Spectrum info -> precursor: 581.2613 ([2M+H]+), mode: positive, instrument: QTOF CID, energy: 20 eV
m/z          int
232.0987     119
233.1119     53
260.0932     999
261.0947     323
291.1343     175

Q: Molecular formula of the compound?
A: C15H18N2O4
Q: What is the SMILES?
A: CNC(=O)C1CCCCN1C(=O)c1ccc(C(=O)O)cc1
